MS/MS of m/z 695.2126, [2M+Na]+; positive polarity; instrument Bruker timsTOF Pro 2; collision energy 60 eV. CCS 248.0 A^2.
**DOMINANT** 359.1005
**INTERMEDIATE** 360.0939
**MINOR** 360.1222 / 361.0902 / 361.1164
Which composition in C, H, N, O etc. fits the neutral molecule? C14H19F3N2O2S
